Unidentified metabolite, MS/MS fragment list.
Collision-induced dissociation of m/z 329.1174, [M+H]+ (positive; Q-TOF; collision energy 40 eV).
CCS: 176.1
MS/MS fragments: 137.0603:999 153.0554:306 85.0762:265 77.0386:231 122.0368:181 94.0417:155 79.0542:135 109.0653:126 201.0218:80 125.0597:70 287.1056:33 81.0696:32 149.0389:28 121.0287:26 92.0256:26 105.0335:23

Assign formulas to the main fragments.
137.0603 C8H9O2+; 85.0762 C4H9N2+; 77.0386 C6H5+
Characteristic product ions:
77.0386 = phenyl
Give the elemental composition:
C14H20N2O5S
Determine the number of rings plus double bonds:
6
Structure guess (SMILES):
c1(OC)ccc(S(=O)(=O)N2CCN(C(C)=O)CC2)cc1OC
